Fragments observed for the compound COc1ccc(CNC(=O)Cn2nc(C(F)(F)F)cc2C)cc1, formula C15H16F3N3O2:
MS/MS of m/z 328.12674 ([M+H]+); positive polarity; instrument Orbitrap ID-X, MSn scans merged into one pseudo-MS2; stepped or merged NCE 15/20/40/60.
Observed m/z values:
-----
121.06456, int 100 <C8H9O+>
78.04637, int 51
91.05418, int 17 <C7H7+>
77.03854, int 16 <C6H5+>
51.02293, int 8
95.04905, int 7 <C6H7O+>
52.03076, int 6
65.03852, int 5 <C5H5+>
106.04130, int 4
105.04464, int 3 <C6H5N2+>
-----
